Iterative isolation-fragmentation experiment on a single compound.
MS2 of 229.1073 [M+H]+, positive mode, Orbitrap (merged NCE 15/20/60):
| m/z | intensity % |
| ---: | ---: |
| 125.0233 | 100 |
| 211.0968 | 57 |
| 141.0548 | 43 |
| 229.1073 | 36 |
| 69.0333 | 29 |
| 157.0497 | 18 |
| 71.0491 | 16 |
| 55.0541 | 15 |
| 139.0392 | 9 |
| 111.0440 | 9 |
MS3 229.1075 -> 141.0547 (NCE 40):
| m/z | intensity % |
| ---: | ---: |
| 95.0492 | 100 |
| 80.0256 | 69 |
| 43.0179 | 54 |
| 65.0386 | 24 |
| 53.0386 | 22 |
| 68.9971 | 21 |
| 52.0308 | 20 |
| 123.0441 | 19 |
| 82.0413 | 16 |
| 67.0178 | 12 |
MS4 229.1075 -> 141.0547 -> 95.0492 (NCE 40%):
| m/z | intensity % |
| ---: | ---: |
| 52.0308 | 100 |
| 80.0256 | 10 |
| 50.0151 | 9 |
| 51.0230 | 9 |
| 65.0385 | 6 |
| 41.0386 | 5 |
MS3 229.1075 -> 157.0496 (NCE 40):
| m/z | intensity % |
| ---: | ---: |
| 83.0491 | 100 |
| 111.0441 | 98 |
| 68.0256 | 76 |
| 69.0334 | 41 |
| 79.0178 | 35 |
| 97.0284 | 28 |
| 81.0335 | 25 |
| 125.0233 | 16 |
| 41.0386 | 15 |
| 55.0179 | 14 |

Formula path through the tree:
C11H17O5+ -(C4H8O2)-> C7H9O3+ -(CH2O2)-> C6H7O+
C11H17O5+ -(C4H8O)-> C7H9O4+
formula	C11H16O5
class	Pyranones and derivatives
smiles	CCCC(O)C(O)c1cc(OC)cc(=O)o1
name	(1'S,2'R)-LL-P880gamma
